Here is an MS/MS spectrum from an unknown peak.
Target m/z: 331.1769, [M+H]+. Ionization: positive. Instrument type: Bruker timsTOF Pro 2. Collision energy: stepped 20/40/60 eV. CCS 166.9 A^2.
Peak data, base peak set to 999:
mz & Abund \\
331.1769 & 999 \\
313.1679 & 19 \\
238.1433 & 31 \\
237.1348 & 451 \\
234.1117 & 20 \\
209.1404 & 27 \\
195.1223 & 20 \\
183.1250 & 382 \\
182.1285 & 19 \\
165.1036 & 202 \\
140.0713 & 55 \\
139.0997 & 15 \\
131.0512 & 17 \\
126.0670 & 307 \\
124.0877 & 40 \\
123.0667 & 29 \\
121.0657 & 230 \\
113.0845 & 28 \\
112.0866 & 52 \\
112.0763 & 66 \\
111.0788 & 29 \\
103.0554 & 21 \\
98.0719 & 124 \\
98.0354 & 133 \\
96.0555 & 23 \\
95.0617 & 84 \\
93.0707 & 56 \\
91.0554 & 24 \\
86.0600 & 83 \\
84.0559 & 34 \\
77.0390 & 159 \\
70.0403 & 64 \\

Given [M+H]+, one obtains M = 331.1769 - 1.0073 = 330.1696 Da.
10 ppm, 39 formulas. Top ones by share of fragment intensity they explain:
C17H22N4O3 +1.3 ppm, 99%
C15H21F3N4O +8.7 ppm, 100%
C13H18N10O +9.4 ppm, 100%
Fragment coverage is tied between C17H22N4O3 and C13H18N10O; the assignment is C17H22N4O3 (+1.3 ppm, RDBE 9).
Fragment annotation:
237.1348 C11H17N4O2+, loss of C6H6O
183.1250 C8H15N4O+, loss of C9H8O2
126.0670 C5H8N3O+, loss of C12H15NO2
121.0657 C8H9O+, loss of C9H14N4O2
77.0390 C6H5+, loss of C11H18N4O3; phenyl
Which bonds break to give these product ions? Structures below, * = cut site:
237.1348 *C(C)C(=O)N1CCOC(c2nncn2CC)C1
183.1250 *N1CCOC(c2nncn2CC)C1
126.0670 *OC(*)c1nncn1CC
121.0657 *C(C)Oc1ccccc1
On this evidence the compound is 1-[2-(4-ethyl-4H-1,2,4-triazol-3-yl)morpholin-4-yl]-2-phenoxypropan-1-one (C17H22N4O3), SMILES c1nnc(C2CN(C(=O)C(C)Oc3ccccc3)CCO2)n1CC.
